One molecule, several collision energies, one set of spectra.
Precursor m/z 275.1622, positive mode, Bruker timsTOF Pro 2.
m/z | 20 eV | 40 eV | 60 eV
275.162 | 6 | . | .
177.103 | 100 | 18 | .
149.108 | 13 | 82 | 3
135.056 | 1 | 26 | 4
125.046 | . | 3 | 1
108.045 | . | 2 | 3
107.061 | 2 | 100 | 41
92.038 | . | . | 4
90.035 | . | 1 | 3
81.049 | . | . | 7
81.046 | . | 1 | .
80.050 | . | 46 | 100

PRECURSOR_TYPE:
[M+H]+
Peak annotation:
177.103 C10H13N2O+; 149.108 C9H13N2+; 135.056 C7H7N2O+; 107.061 C6H7N2+
What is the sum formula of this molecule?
C13H18N6O
Propose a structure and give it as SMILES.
CCCn1ncc(C(=O)Nc2nncn2C)c1C1CC1
